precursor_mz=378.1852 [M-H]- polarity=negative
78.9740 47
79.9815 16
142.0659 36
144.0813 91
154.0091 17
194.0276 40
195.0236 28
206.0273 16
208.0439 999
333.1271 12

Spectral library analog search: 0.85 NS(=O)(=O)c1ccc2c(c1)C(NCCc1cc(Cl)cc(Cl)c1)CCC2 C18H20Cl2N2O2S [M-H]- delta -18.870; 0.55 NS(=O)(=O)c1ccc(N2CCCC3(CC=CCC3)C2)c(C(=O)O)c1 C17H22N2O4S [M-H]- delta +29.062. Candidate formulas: C17H31FNO5P (+0.2 ppm), C19H29N3O3S (-1.3 ppm), C13H30N7O2PS (+1.4 ppm), C18H34ClNO3S (-6.1 ppm), C17H26FN7S (-7.8 ppm); 58 CHNOPSFCl formulas within 10 ppm. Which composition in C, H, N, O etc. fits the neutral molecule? C19H29N3O3S. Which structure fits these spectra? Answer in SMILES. CN(C)C(=O)C1CCCC(NC2CCCc3ccc(S(N)(=O)=O)cc32)C1. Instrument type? Bruker timsTOF Pro 2. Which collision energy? 60 eV. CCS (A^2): 193.4.
